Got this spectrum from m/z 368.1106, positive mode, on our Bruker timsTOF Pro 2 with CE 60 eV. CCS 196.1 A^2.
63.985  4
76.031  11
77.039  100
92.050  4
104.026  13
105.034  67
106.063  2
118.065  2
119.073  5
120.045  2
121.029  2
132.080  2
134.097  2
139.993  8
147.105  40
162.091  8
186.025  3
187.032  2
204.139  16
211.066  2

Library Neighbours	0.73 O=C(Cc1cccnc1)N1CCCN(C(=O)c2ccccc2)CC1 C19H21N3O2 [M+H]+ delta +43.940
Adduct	[M+H]+
Candidate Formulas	C16H21N3O3S2 (+2.4 ppm), C10H24Cl2FN5O2S (+5.8 ppm), C10H18ClN7O6 (+7.1 ppm); 112 CHNOPSFCl formulas within 10 ppm
Formula	C16H21N3O3S2
Smiles	CCCN(CCC)S(=O)(=O)c1ccc(C(=O)Nc2nccs2)cc1
